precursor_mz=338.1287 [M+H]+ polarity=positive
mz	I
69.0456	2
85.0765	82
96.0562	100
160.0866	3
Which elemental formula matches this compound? C14H19N5O3S. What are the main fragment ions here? 96.0562 C4H6N3+, 85.0765 C4H9N2+. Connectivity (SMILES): C1CNCCN1S(=O)(=O)c1ccc(OCc2ncnn2C)cc1. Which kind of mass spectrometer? Bruker timsTOF Pro 2. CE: 60 eV. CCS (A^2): 176.1.
